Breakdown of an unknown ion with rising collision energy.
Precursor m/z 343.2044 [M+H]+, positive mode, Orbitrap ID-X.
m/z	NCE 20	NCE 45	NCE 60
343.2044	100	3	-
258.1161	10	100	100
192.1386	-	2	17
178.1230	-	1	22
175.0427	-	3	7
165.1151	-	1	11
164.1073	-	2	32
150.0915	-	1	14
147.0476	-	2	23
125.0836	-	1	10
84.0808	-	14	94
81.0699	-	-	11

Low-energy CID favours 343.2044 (C17H31N2O3S+), whereas high-energy CID favours 258.1161 (C12H20NO3S+).
- Fragment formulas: 258.1161 C12H20NO3S+, 192.1386 C12H18NO+, 178.1230 C11H16NO+, 165.1151 C10H15NO+, 164.1073 C10H14NO+, 150.0915 C9H12NO+, 147.0476 C6H11O2S+, 84.0808 C5H10N+
- Assigned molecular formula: C17H30N2O3S
- Enter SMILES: O=C(CC1CCCS(=O)(=O)C1)N1CCCC1CN1CCCCC1
